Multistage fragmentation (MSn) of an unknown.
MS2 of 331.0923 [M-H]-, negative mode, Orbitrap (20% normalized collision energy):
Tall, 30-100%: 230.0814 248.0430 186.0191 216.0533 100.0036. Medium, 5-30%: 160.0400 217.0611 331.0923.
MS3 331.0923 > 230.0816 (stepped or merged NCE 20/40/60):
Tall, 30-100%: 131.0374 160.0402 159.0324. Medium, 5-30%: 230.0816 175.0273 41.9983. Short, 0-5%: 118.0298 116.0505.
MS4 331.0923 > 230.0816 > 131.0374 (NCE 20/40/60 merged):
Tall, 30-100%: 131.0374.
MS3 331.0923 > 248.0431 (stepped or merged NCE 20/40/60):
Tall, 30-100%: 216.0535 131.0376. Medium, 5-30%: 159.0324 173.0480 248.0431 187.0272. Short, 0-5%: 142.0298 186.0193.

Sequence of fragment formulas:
C16H15N2O6- -(C3H3NO3)-> C13H12NO3- -(C5H7O2)-> C8H5NO-
C16H15N2O6- -(C5H7O)-> C11H8N2O5-
Which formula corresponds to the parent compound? C16H16N2O6. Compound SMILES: O=C(O)CNC(=O)c1c(O)c2ccccc2n(OCC2CC2)c1=O. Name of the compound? Desidustat.
